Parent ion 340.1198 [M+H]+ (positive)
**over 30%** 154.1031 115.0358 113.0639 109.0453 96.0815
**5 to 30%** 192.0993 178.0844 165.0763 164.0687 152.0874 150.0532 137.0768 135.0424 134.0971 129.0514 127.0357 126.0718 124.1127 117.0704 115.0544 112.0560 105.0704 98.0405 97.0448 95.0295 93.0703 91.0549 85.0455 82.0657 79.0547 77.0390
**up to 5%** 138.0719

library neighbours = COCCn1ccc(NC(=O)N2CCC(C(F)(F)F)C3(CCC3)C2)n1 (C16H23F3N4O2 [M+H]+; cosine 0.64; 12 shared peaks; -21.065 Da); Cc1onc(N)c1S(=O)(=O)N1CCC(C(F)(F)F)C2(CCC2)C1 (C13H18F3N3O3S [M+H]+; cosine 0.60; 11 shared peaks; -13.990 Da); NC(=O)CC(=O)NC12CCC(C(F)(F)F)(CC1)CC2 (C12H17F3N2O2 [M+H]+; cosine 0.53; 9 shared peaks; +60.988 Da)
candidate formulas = C14H20F3NO3S (+2.7 ppm), C18H18N3O2P (-3.4 ppm), C10H19F2N7S2 (+4.1 ppm), C12H17F4N5S (-4.6 ppm), C13H26NO3PS2 (+9.9 ppm); 67 CHNOPSFCl formulas within 10 ppm
formula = C14H20F3NO3S
fragments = 154.1031 C9H13FN+; 115.0358 C6H5F2+; 96.0815 C6H10N+
smiles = O=S(=O)(CC(=O)N1CCC(C(F)(F)F)C2(CCC2)C1)C1CC1
instrument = Bruker timsTOF Pro 2
collision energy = 60 eV
ccs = 169.4
